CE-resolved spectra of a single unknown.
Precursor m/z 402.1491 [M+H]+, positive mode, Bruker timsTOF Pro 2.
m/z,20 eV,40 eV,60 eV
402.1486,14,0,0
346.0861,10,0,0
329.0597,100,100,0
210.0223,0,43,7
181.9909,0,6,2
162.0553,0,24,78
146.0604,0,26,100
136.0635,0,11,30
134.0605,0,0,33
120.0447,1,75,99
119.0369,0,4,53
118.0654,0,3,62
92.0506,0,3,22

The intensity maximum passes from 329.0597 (C16H13N2O4S+) at low energy to 146.0604 (C9H8NO+) at high energy.
Fragments	346.0861 C16H16N3O4S+, 329.0597 C16H13N2O4S+, 210.0223 C9H8NO3S+, 146.0604 C9H8NO+, 136.0635 C7H8N2O+, 134.0605 C8H8NO+, 120.0447 C7H6NO+, 119.0369 C7H5NO+
Formula	C20H23N3O4S
Smiles	CC(C)(C)NC(=O)c1ccc(NS(=O)(=O)c2ccc3c(c2)CCC(=O)N3)cc1
